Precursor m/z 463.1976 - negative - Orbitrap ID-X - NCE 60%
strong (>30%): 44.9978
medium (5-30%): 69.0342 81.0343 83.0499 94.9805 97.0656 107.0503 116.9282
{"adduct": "[M+HCOO]-", "formula": "C23H30O7", "class": "Organoheterocyclic compounds / Naphthofurans", "name": "(E,E)-6-carbonyl-7-hydroxy-2,4-octadienoic acid 6-strobilactone-B ester", "smiles": "O1CC2=CC(OC(=O)C=CC=CC(=O)C(C)O)C3C(C)(C)CCCC3(C)C2(O)C1=O", "reported_from": "Aspergillus ustus"}
